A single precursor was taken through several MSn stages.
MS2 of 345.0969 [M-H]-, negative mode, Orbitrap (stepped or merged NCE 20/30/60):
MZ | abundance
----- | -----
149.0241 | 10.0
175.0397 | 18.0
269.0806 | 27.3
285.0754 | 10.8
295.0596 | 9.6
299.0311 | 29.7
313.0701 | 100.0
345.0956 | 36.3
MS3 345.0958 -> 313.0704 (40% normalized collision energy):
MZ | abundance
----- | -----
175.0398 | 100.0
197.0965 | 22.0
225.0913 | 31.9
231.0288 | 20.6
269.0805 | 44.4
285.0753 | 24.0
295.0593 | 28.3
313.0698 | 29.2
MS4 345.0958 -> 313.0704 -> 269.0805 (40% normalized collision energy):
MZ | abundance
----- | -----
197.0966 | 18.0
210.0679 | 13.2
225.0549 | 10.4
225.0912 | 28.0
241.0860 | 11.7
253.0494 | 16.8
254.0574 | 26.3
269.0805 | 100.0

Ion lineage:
C18H17O7- -(CH4O)-> C17H13O6- -(CO2)-> C16H13O4-
- Molecular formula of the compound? C18H18O7
- Inferred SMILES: c1(O)c(O)c(Oc2cc(C)cc(O)c2COC)c(C)c2c1C(=O)OC2
- Common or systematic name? 6,7-dihydroxy-5-[3-hydroxy-2-(methoxymethyl)-5-methylphenoxy]-4-methyl-3H-2-benzofuran-1-one
